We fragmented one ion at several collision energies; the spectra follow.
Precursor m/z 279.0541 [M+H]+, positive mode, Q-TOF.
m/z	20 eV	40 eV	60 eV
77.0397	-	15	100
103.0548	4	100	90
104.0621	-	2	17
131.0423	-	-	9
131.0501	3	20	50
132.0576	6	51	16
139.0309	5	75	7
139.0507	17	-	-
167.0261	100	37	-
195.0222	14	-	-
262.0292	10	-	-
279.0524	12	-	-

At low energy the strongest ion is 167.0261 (C9H8ClO+), but at high energy 77.0397 (C6H5+) outgrows it.
1. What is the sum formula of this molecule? C13H11ClN2O3
2. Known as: 6-chloro-N-(1,2-oxazol-4-yl)-3,4-dihydro-2H-1-benzopyran-3-carboxamide
3. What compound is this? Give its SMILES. O=C(Nc1cnoc1)C1COc2ccc(Cl)cc2C1
